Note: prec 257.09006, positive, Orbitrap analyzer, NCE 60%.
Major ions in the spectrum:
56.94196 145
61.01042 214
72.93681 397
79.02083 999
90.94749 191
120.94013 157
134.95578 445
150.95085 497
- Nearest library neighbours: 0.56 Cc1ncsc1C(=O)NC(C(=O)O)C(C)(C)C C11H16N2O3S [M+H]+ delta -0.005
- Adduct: [M+Na]+
- Formula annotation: C12H14N2O3
